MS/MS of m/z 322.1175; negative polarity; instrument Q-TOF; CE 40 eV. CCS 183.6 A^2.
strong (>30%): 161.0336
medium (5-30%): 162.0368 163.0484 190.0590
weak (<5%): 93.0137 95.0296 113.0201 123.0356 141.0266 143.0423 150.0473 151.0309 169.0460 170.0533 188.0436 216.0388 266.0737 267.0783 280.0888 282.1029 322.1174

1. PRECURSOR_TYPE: [M-H]-
2. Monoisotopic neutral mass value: 323.1245
3. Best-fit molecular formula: C16H16F3N3O
4. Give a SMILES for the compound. Cc1ccccc1CC(=O)N1CCc2[nH]nc(C(F)(F)F)c2C1
